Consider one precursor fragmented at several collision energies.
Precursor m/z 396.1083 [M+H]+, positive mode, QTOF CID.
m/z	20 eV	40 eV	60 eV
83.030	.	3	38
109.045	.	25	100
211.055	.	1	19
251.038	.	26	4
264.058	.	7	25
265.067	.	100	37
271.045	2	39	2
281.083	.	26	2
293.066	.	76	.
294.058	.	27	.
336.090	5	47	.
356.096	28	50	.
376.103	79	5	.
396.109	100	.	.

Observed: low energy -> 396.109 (C17H14F4N5O2+) base peak; high energy -> 109.045 (C7H6F+) base peak.
fragments	376.103 C17H13F3N5O2+, 356.096 C17H12F2N5O2+, 336.090 C17H11FN5O2+, 281.083 C15H10FN4O+, 271.045 C10H6F3N4O2+, 251.038 C10H5F2N4O2+, 109.045 C7H6F+
formula	C17H13F4N5O2
smiles	COc1ccc(-n2ncc(C(=O)Nc3cccc(F)c3C)c2C(F)(F)F)nn1
